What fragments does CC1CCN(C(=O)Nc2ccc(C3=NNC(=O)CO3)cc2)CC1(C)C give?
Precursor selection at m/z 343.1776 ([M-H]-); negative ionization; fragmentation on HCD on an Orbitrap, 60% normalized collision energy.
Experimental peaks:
41.9981|0.559 CNO-
92.0500|0.295 C6H6N-
118.0293|0.189 C7H4NO-
120.0450|0.151 C7H6NO-
124.1126|0.110 C8H14N-
142.0292|0.075 C9H4NO-
143.0248|0.023 C8H3N2O-
146.0242|1.000 C8H4NO2-
149.0112|0.126
158.0354|0.124 C8H4N3O-
159.0194|0.125 C8H3N2O2-
160.0399|0.058 C9H6NO2-
173.0350|0.089 C9H5N2O2-
216.0407|0.053 C10H6N3O3-
244.1575|0.191 C15H20N2O-
273.1603|0.089 C16H21N2O2-
